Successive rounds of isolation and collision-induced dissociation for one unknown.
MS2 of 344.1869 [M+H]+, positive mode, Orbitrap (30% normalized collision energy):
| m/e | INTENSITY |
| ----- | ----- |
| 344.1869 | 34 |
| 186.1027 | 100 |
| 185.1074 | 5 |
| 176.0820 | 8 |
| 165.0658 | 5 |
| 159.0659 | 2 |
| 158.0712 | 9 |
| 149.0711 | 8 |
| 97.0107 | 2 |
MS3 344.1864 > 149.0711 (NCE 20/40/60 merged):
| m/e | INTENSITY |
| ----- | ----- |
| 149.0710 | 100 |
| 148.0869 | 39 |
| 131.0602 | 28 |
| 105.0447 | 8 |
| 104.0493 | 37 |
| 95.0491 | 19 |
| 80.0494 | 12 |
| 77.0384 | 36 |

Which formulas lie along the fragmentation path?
C18H23FN5O+ -(C10H14FN3)-> C8H9N2O+
Q: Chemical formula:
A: C18H22FN5O
Q: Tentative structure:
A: Cc1ccc(NC(=O)Nc2c(C)nc(N3CCCC3)nc2C)cc1F
